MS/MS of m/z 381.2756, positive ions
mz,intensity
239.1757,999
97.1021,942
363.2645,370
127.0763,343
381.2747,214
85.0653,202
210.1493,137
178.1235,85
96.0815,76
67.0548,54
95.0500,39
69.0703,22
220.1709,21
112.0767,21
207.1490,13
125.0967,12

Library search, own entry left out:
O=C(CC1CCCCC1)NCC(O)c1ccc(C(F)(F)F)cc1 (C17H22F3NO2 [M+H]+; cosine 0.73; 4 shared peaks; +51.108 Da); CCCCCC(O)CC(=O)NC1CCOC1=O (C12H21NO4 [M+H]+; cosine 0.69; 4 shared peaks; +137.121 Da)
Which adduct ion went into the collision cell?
[M+H]+
Candidate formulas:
C22H32N6 (-1.4 ppm), C21H36N2O4 (+2.1 ppm), C19H38F2N2OS (+2.7 ppm); 27 CHNOPSFCl formulas within 10 ppm
Composition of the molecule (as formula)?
C21H36N2O4
Give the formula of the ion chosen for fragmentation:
C21H37N2O4+
Note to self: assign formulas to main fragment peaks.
363.2645 C21H35N2O3+; 239.1757 C13H23N2O2+; 97.1021 C7H13+
In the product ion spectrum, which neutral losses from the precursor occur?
H2O (water) to 363.2645
Enter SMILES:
CCC1(C(=O)N2CCC(O)(CNC(=O)C3(CCOC)CC3)CC2)CCCC1
Which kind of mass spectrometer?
Bruker timsTOF Pro 2
CE:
stepped 20/40/60 eV
Collision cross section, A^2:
197.0
